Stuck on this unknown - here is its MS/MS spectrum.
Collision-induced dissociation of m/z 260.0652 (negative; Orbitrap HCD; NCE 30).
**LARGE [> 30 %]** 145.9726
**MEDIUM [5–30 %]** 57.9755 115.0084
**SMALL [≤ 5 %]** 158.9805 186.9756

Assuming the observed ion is [M-H]-, M is 260.0652 + 1.0073 = 261.0725 Da.
A 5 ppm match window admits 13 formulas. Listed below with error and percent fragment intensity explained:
C8H15N5OS2 +2.6 ppm, 100%
C7H17ClFN3O2S +4.1 ppm, 100%
C13H12FN3S -4.3 ppm, 7%
C7H11F4N3O3 -4.5 ppm, 5%
C6H17FN3O3PS +4.8 ppm, 100%
Fragment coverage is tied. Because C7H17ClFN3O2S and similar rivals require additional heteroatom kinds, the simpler C8H15N5OS2 is chosen (+2.6 ppm; RDBE 4).
Peak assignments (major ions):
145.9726 C2H2N4S2-, loss of C6H12NO
115.0084 C2H3N4S-, loss of C6H11NOS
The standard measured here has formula C8H15N5OS2 and structure CCN(CC)C(=O)CSc1n[nH]c(=S)n1N.
